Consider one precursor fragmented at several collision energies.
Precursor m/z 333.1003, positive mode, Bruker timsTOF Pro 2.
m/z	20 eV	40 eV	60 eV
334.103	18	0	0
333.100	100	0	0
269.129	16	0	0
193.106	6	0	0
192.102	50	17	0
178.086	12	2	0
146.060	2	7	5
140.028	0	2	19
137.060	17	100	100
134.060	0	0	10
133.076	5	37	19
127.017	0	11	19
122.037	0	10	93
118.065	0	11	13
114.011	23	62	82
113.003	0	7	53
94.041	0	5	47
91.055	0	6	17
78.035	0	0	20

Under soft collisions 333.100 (C17H18ClN2O3+) leads; under hard collisions 137.060 (C8H9O2+) leads.
ADDUCT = [M+H]+
FRAGMENTS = 269.129 C16H17N2O2+; 192.102 C11H14NO2+; 178.086 C10H12NO2+; 137.060 C8H9O2+; 133.076 C8H9N2+; 118.065 C8H8N+; 114.011 C5H5ClN+; 91.055 C7H7+
FORMULA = C17H17ClN2O3
SMILES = COc1cc(CN(C(=O)c2ccncc2Cl)C2CC2)ccc1O
